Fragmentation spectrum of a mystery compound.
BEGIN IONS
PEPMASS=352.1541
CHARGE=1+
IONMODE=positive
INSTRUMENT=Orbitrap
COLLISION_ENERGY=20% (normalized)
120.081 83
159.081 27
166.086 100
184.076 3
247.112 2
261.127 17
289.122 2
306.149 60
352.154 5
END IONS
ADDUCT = [M+H]+
NEUTRAL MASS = 351.1471
PRECURSOR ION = C21H22NO4+
FRAGMENTS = 306.149 C20H20NO2+, 166.086 C9H12NO2+, 159.081 C11H11O+, 120.081 C8H10N+
NEUTRAL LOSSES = CH2O2 (formic acid (or H2O + CO)) to 306.149
DIAGNOSTIC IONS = 120.081 = phenylalanine immonium
FORMULA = C21H21NO4
RDBE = 12
GROUPS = carboxylic acid, amide, benzene ring, furan
SMILES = O=C(Cc1coc2cc(C)c(C)cc12)NC(Cc1ccccc1)C(=O)O
